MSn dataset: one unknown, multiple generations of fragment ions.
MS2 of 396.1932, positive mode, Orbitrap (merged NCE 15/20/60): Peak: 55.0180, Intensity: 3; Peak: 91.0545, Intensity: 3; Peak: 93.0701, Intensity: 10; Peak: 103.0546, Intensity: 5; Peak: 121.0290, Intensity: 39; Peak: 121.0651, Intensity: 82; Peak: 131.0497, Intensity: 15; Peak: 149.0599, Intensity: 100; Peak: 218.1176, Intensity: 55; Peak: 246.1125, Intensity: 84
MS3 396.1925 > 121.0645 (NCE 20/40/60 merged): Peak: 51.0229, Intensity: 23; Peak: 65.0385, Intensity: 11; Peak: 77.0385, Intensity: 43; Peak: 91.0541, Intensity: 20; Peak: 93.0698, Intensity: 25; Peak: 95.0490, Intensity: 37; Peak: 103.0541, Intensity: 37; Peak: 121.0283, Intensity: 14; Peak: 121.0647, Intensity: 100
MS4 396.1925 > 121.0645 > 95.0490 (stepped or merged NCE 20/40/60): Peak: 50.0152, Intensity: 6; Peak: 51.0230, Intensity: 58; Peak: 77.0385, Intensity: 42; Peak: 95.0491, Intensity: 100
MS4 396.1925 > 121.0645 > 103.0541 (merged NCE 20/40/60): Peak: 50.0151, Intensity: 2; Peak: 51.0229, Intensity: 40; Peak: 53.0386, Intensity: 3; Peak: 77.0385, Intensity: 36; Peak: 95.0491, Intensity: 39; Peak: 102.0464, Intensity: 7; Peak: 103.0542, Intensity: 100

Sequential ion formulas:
C22H26N3O4+ -(C14H17N3O3)-> C8H9O+ -(C2H2)-> C6H7O+
C22H26N3O4+ -(C14H17N3O3)-> C8H9O+ -(H2O)-> C8H7+
1. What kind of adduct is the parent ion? [M+H]+
2. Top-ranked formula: C22H25N3O4
3. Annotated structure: CCOc1ccccc1C(=O)N1CCCC1C(=O)Nc1cccc(C(=O)NC)c1
